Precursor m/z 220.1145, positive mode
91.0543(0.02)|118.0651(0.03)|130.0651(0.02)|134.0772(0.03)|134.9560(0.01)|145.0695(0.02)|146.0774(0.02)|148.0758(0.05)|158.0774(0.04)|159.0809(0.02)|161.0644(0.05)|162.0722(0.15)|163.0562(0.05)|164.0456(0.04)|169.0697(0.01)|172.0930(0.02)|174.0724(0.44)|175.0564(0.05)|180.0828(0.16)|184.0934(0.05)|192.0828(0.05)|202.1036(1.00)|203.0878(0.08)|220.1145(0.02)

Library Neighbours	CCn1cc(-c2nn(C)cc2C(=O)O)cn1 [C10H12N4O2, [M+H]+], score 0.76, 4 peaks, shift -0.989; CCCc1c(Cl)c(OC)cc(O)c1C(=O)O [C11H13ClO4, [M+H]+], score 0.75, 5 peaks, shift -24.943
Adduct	[M+H-H2O]+
Formula	C11H16BNO4
Smiles	NCC1OB(O)c2c(OCCCO)cccc21
Name	Epetraborole
Instrument	Orbitrap ID-X
Collision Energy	NCE 30
